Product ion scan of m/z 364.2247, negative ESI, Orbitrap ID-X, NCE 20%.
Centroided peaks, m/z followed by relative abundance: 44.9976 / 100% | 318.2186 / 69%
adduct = [M+HCOO]-
formula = C18H29N3O2
neutral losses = CH2O2 (formic acid from the adduct) to 318.2186
groups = amide; piperidine
smiles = CCCCNC(=O)CC1CCN(C(=O)c2[nH]c(C)cc2C)CC1
